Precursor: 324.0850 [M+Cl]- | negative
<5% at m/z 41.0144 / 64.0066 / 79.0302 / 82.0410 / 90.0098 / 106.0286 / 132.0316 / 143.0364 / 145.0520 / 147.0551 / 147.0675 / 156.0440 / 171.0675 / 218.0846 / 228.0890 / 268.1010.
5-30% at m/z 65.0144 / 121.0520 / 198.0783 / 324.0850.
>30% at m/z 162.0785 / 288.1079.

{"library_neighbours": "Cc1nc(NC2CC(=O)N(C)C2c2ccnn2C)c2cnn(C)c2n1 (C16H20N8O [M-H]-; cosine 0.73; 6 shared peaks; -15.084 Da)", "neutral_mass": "289.1150", "formula": "C11H14F3N5O", "neutral_losses": "ClH (hydrogen chloride) to 288.1079", "rdbe": "6", "smiles": "Cc1nc(NC(CO)CC(F)(F)F)c2cnn(C)c2n1", "instrument": "Orbitrap ID-X, MSn scans merged into one pseudo-MS2", "collision_energy": "stepped or merged NCE 15/20/40/60"}
